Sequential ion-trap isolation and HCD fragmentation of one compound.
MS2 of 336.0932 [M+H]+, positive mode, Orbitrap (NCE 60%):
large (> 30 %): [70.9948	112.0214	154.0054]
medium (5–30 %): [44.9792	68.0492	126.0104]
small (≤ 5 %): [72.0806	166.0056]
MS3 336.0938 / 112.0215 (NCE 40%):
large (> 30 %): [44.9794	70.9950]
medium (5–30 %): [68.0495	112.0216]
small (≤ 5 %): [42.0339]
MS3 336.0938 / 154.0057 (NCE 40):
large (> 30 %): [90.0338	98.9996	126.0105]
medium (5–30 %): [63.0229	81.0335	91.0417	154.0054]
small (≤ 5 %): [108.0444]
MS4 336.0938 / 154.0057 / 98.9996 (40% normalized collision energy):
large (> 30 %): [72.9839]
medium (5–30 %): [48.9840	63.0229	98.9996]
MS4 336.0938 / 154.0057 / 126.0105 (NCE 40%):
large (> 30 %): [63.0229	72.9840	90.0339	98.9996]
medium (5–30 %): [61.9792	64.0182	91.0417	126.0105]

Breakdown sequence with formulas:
C16H19ClN3OS+, minus C11H13ClN2O gives C5H6NS+
C16H19ClN3OS+, minus C9H14N2S gives C7H5ClNO+, minus C2HNO gives C5H4Cl+
C16H19ClN3OS+, minus C9H14N2S gives C7H5ClNO+, minus CO gives C6H5ClN+
Question: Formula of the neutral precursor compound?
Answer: C16H18ClN3OS
Question: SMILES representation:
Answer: Cc1ncc(CNc2ccc(Cl)cc2C(=O)N2CCCC2)s1
